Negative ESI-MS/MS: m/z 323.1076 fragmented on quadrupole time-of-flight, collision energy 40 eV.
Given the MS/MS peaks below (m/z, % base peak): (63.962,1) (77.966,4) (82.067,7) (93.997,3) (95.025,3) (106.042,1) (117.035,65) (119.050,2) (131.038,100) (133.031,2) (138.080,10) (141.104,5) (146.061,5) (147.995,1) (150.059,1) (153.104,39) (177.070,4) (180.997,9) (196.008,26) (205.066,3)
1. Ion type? [M-H]-
2. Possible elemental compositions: C15H20N2O4S (+1.5 ppm), C13H23ClFN2O2P (-6.5 ppm), C12H24N2O4S2 (-8.9 ppm); 59 CHNOPSFCl formulas within 10 ppm
3. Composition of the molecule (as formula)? C15H20N2O4S
4. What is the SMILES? CNC(=O)C(CC(C)C)NS(=O)(=O)c1cc2ccccc2o1
